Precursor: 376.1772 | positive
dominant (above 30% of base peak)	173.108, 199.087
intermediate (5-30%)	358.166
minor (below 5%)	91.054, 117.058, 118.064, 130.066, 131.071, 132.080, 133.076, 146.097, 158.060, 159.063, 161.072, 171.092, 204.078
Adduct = [M+H]+
Formula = C21H21N5O2
Groups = amide, urea, benzene ring, pyrazole
Smiles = Cc1cccc(-n2ncc(C(=O)Nc3cccc(N4CCNC4=O)c3)c2C)c1
Instrument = Bruker timsTOF Pro 2
Collision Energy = 40 eV
Ccs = 185.9
